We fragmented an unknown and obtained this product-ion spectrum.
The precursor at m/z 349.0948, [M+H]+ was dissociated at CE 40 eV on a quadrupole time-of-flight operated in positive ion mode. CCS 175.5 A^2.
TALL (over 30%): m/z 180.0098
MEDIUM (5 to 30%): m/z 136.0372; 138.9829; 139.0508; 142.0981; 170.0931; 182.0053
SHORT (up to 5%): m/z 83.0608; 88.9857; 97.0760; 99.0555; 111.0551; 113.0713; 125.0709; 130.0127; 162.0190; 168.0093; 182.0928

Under [M+H]+, neutral M equals 349.0948 - 1.0073 = 348.0875 Da.
formula_candidates=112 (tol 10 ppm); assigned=C13H15F3N4O2S; error=+2.1 ppm; rdbe=7
Can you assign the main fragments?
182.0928 C8H12N3O2+, loss of C5H4F3NS
180.0098 C6H5F3NS+, loss of C7H11N3O2
170.0931 C7H12N3O2+, loss of C6H4F3NS
142.0981 C6H12N3O+, loss of C7H4F3NOS
139.0508 C6H7N2O2+, loss of C7H9F3N2S
97.0760 C5H9N2+, loss of C8H7F3N2O2S
Everything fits Cc1nc(C(F)(F)F)c(CN2CCN3C(=O)C(=O)NCC3C2)s1, a C13H15F3N4O2S molecule.
